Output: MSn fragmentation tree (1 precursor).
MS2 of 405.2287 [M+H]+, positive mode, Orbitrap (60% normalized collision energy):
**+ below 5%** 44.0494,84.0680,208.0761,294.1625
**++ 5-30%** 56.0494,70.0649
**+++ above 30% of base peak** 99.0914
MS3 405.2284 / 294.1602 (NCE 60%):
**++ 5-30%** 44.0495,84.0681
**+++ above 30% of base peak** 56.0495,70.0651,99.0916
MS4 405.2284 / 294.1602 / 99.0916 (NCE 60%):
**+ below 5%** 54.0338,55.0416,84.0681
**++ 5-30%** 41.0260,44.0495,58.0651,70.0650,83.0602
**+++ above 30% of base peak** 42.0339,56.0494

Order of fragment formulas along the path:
C24H29N4O2+, minus C6H9NO gives C18H20N3O+, minus C13H9NO gives C5H11N2+
Formula: C24H28N4O2
Please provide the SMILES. O=C(NC1CCCC1)N1CCN(Cc2nc3cc(-c4ccccc4)ccc3o2)CC1
